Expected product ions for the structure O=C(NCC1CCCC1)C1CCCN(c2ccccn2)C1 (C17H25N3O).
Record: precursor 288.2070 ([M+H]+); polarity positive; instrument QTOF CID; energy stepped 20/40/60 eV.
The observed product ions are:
>30% at m/z 288.2078,161.1080,189.1030.
5-30% at m/z 133.0766,107.0608,78.0339,121.0765,96.0446.
Ion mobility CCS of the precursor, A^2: 171.5
